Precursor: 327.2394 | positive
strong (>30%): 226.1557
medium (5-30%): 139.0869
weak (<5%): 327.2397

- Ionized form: [M+H]+
- What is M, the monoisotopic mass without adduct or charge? 326.2318
- What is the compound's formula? C16H30N4O3
- Sum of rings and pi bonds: 4
- Common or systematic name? (3R)-3-methyl-N-{1-[(propylcarbamoyl)methyl]piperidin-4-yl}morpholine-4-carboxamide
- Compound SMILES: CCCNC(=O)CN1CCC(NC(=O)N2CCOCC2C)CC1
- Which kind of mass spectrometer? Bruker timsTOF Pro 2
- Energy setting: 20 eV
- CCS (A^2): 187.0
